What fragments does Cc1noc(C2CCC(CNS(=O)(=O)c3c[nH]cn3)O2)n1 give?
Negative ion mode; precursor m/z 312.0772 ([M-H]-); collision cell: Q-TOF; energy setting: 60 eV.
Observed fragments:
<mass>82.017 77.966 129.984 66.022 81.034 67.030 146.002 130.995 120.057 172.020</mass>
<rel>100 35 25 13 13 11 9 4 2 2</rel>
